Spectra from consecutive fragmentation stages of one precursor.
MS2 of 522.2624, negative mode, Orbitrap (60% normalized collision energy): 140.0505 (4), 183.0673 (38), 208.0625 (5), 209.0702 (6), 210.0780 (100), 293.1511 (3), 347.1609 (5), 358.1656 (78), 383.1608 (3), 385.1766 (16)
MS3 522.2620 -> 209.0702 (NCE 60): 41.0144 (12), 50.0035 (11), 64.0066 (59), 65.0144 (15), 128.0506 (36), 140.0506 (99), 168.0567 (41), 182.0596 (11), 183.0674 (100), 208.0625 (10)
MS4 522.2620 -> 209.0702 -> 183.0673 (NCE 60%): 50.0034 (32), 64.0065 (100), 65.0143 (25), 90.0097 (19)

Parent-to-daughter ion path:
C30H32N7O2- -(C19H25N2O2)-> C11H7N5- -(CN)-> C10H7N4-
{"adduct": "[M-H]-", "formula": "C30H33N7O2", "smiles": "c1(N)ncnc2c1c(-c1cccc(C(=O)Nc3ccc(C(C)C)c(C)c3)c1)nn2C1CCCN(C(=O)C=C)C1", "name": "Discontinued See A191400"}
